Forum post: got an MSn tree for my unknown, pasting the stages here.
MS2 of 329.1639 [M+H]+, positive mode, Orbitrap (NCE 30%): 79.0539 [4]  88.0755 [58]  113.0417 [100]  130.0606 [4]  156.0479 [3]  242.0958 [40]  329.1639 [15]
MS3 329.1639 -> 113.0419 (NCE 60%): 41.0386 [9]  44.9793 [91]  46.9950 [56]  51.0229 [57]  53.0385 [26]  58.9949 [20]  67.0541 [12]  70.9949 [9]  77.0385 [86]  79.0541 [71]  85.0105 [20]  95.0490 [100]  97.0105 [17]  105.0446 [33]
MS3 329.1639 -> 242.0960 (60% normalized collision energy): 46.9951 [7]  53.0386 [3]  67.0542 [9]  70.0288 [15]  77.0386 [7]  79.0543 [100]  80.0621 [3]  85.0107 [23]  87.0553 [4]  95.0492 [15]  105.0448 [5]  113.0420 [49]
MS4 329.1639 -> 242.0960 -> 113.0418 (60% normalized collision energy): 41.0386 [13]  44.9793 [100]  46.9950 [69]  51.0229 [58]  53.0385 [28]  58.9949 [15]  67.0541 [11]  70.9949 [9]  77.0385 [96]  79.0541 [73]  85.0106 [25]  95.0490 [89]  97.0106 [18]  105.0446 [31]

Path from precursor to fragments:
C14H25N4O3S+ -(C8H16N4O3)-> C6H9S+
C14H25N4O3S+ -(C4H9NO)-> C10H16N3O2S+ -(C4H7N3O2)-> C6H9S+
Which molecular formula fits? C14H24N4O3S. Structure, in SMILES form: O=C1NCCN1C(=O)NCC1(N2CCOCC2)CCSCC1.
